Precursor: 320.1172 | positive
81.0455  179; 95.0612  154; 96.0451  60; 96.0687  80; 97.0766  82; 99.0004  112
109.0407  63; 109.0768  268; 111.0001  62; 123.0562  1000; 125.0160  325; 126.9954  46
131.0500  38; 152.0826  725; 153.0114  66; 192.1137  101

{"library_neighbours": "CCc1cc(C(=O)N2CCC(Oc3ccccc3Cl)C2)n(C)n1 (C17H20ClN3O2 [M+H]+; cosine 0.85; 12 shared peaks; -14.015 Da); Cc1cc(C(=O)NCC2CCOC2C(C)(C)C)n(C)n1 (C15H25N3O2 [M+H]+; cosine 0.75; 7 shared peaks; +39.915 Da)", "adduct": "[M+H]+", "neutral_mass": "319.1088", "candidate_formulas": "C9H18ClN9S (+1.5 ppm), C16H18ClN3O2 (+3.7 ppm), C14H14FN5O3 (+5.8 ppm), C14H22FNO2S2 (+7.3 ppm); 52 CHNOPSFCl formulas within 10 ppm", "formula": "C16H18ClN3O2", "smiles": "Cc1cc(C(=O)N2CCC(Oc3cccc(Cl)c3)C2)n(C)n1", "instrument": "Bruker timsTOF Pro 2", "collision_energy": "60 eV", "ccs": "170.5"}
